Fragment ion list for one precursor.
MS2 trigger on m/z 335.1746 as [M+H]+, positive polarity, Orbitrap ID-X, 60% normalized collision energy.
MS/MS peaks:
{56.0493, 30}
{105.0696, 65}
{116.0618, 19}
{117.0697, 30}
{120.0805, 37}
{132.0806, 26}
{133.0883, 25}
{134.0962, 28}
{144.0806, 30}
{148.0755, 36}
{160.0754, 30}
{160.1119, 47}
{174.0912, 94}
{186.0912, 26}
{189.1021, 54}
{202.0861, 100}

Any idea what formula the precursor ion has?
C21H23N2O2+
Note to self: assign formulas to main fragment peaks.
202.0861 C12H12NO2+, 189.1021 C11H13N2O+, 174.0912 C11H12NO+, 160.1119 C11H14N+, 105.0696 C8H9+
Which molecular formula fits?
C21H22N2O2
Hydrogen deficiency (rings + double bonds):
12
Enter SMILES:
Cc1ccc(N2C(=O)CC(N3CCc4ccccc4C3)C2=O)cc1C
Compound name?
3-(3,4-dihydroisoquinolin-2(1H)-yl)-1-(3,4-dimethylphenyl)pyrrolidine-2,5-dione
